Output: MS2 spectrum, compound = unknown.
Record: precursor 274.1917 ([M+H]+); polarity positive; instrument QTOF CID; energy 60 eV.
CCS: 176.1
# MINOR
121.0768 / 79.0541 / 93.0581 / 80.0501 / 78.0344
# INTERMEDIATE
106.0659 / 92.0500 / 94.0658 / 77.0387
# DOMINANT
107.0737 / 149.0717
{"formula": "C16H23N3O", "smiles": "c1cc(C)ncc1CNC(=O)NCC1CCCC2CC12", "name": "3-({bicyclo[4.1.0]heptan-2-yl}methyl)-1-[(6-methylpyridin-3-yl)methyl]urea"}
